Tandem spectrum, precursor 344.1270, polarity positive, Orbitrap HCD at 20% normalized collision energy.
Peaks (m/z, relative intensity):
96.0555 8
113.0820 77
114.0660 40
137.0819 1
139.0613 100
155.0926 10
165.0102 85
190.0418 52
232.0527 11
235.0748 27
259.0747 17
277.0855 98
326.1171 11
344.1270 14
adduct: [M+H]+
neutral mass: 343.1200
precursor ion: C17H19ClN5O+
fragments: 277.0855 C13H14ClN4O+, 190.0418 C11H9ClN+, 165.0102 C9H6ClO+, 139.0613 C5H7N4O+, 113.0820 C4H9N4+
formula: C17H18ClN5O
rdbe: 11
groups: amide, benzene ring, aryl chloride
smiles: c1(Cl)ccc(C(CC(=O)NCc2ncn(C)n2)n2cccc2)cc1
name: 3-(4-chlorophenyl)-N-[(1-methyl-1H-1,2,4-triazol-3-yl)methyl]-3-(1H-pyrrol-1-yl)propanamide
